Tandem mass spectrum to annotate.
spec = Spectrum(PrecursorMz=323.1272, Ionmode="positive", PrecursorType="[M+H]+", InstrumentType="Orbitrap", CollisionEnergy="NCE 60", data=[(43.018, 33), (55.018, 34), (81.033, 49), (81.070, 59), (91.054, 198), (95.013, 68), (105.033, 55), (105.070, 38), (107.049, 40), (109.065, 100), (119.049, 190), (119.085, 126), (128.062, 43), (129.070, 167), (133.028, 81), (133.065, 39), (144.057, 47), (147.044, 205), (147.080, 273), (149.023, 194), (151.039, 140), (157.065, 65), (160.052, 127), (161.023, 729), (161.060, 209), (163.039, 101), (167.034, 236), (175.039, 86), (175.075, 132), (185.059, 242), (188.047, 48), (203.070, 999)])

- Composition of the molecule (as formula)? C20H18O4
- Natural-product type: Shikimates and Phenylpropanoids; Flavonoids; Chalcones
- Which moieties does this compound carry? ketone; phenol; benzene ring
- Structural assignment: CC1(C)C=Cc2c(ccc(C(=O)C=Cc3ccc(O)cc3)c2O)O1
- Compound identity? Isobavachromene
- It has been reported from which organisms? Dorstenia poinsettifolia, Dorstenia barteri, Dorstenia mannii and 8 more
